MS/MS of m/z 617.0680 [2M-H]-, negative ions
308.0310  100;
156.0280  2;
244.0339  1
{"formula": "C12H11ClF3NO3", "fragments": "308.0310 C12H10ClF3NO3-", "smiles": "O=C(O)CC(NC(=O)Cc1cccc(Cl)c1)C(F)(F)F", "instrument": "Bruker timsTOF Pro 2", "collision_energy": "20 eV", "ccs": "223.5"}
